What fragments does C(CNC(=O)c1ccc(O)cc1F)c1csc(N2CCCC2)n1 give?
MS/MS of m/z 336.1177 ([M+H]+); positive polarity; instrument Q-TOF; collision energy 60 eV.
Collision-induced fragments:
85.0108   95
87.0068   5
97.0763   9
127.0327   5
136.0995   5
139.0195   15
139.0331   34
179.0647   7
181.0800   100
183.0765   6
Ion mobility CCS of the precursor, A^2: 177.2
